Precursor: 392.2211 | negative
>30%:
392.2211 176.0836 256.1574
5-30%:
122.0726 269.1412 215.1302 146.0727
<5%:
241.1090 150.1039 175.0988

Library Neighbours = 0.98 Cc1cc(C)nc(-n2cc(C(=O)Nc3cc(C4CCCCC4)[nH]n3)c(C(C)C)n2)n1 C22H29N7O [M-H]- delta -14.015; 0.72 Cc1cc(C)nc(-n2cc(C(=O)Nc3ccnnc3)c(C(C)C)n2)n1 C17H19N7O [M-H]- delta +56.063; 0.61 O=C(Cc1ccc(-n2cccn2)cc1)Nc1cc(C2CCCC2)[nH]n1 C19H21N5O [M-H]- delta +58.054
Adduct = [M-H]-
Neutral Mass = 393.2277
Candidate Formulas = C21H27N7O (+1.7 ppm), C17H32FN3O6 (+2.2 ppm), C15H31F4N3O4 (+8.4 ppm); 45 CHNOPSFCl formulas within 10 ppm
Formula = C21H27N7O
Fragments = 269.1412 C15H17N4O-; 256.1574 C14H18N5-; 215.1302 C12H15N4-; 176.0836 C9H10N3O-; 122.0726 C6H8N3-
Groups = amide; pyrazole; pyrimidine
Smiles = Cc1cc(C)nc(-n2cc(C(=O)Nc3cc(C4CCCC4)[nH]n3)c(C(C)C)n2)n1
Instrument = Bruker timsTOF Pro 2
Collision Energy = stepped 20/40/60 eV
Ccs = 216.3
